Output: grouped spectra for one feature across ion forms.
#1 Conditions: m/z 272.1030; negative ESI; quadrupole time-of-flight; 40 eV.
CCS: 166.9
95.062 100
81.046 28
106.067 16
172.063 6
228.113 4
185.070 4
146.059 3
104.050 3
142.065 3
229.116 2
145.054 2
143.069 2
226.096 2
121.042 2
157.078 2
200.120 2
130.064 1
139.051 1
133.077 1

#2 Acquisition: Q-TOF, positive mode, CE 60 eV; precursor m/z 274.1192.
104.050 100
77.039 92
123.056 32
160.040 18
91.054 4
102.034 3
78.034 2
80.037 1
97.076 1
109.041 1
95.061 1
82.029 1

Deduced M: 273.1103 from 272.1030 as [M-H]-, 273.1119 from 274.1192 as [M+H]+.
Q: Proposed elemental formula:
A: C14H15N3O3
Q: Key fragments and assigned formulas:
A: from the [M-H]- precursor, 228.113 C13H14N3O-, 106.067 C7H8N-, 95.062 C5H7N2-, 81.046 C4H5N2-
Q: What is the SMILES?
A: c1c(C)ccc(NC(=O)c2cc(C)nn2C)c1C(=O)O
